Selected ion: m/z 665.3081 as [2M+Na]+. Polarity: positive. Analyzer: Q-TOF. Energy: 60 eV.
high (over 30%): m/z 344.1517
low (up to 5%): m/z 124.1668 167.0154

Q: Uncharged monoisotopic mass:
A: 321.1590
Q: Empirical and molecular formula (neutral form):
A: C18H19N5O
Q: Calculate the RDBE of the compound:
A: 12
